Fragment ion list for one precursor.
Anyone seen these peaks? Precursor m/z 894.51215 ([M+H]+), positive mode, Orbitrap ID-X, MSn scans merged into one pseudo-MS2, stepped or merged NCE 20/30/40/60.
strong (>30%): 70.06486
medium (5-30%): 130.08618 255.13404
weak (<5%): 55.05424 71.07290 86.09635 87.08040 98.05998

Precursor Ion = C50H68N7O8+
Formula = C50H67N7O8
Class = Organic acids and derivatives > Carboxylic acids and derivatives > Amino acids, peptides, and analogues
Name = Ombitasvir
Smiles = COC(=O)NC(C(=O)N1CCCC1C(=O)Nc1ccc(C2CCC(c3ccc(NC(=O)C4CCCN4C(=O)C(NC(=O)OC)C(C)C)cc3)N2c2ccc(C(C)(C)C)cc2)cc1)C(C)C
